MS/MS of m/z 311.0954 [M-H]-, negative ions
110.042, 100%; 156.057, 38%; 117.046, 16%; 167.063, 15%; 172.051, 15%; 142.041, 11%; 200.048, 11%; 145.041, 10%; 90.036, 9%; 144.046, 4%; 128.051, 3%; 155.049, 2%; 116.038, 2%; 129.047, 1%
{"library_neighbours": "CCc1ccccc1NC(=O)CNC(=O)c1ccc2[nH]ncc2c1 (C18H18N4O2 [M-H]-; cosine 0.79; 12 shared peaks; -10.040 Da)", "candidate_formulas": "C16H13FN4O2 (+1.4 ppm), C15H20O5S (-1.5 ppm), C12H18F2O7 (+2.0 ppm); 52 CHNOPSFCl formulas within 10 ppm", "formula": "C16H13FN4O2", "fragments": "200.048 C10H6N3O2-, 172.051 C9H6N3O-, 167.063 C8H8FN2O-, 156.057 C9H6N3-, 142.041 C8H4N3-, 117.046 C7H5N2-, 110.042 C6H5FN-", "smiles": "O=C(CNC(=O)c1ccc2[nH]ncc2c1)Nc1cccc(F)c1", "instrument": "Bruker timsTOF Pro 2", "collision_energy": "40 eV", "ccs": "176.9"}
